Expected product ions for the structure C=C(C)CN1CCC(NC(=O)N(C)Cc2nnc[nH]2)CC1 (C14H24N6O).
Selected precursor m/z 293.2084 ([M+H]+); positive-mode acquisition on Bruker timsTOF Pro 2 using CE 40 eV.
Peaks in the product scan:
{70.0408, 33} C2H4N3+; {82.0408, 10} C3H4N3+; {82.0659, 14} C5H8N+; {84.0813, 7} C5H10N+; {110.0972, 4} C7H12N+;
{113.0829, 23} C4H9N4+; {125.0714, 65} C6H9N2O+; {136.1126, 10} C9H14N+; {138.1281, 43} C9H16N+; {181.1340, 100} C10H17N2O+
CCS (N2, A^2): 170.5
